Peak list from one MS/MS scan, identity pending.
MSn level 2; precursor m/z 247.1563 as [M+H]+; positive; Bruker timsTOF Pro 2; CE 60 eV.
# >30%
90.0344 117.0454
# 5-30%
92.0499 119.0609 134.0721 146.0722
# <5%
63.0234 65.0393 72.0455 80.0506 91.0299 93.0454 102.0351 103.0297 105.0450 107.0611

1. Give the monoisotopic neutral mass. 246.1481
2. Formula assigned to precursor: C13H19N4O+
3. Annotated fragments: 117.0454 C7H5N2+; 92.0499 C6H6N+; 90.0344 C6H4N+
4. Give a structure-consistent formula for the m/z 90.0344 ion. C6H4N+
5. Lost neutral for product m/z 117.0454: C6H14N2O
6. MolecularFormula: C13H18N4O
7. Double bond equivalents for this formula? 7
8. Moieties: amide; aniline nitrogen; nitrile; pyridine
9. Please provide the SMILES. CCCNC(=O)CCNc1nc(C)ccc1C#N
